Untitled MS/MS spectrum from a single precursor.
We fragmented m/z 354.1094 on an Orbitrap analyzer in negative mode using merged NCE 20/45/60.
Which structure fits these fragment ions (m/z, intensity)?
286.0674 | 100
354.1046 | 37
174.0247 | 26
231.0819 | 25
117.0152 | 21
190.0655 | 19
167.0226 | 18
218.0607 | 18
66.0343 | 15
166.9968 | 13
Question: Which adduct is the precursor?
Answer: [M-H]-
Question: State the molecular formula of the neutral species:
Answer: C19H18FN3OS
Question: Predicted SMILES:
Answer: CCN1CCc2nc3sc(C(=O)c4ccc(F)cc4)c(N)c3cc2C1
Question: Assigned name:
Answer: (3-amino-6-ethyl-5,6,7,8-tetrahydrothieno[2,3-b][1,6]naphthyridin-2-yl)(4-fluorophenyl)methanone
